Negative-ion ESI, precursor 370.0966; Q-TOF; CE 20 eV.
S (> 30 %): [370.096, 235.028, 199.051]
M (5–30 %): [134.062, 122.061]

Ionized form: [M-H]-. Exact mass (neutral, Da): 371.1037. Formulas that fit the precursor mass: C19H18ClN3O3 (+0.6 ppm), C12H15ClFN9O2 (+4.7 ppm), C19H18ClF4N (-6.8 ppm); 113 CHNOPSFCl formulas within 10 ppm. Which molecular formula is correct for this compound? C19H18ClN3O3. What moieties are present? amide; benzene ring; pyridine; aryl chloride. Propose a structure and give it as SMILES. Cc1cc(C)c(CNC(=O)c2c(-c3ccccc3Cl)noc2C)c(=O)[nH]1.
